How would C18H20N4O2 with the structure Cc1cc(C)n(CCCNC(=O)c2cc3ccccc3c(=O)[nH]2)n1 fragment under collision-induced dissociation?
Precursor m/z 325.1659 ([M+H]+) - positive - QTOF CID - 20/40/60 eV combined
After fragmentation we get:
89.0397 Th / 16, 137.1082 Th / 18 <C8H13N2+>, 144.0450 Th / 84 <C9H6NO+>, 171.0561 Th / 20 <C10H7N2O+>, 172.0400 Th / 68 <C10H6NO2+>, 201.0669 Th / 15 <C11H9N2O2+>, 229.0979 Th / 100 <C13H13N2O2+>, 325.1668 Th / 88 <C18H21N4O2+>
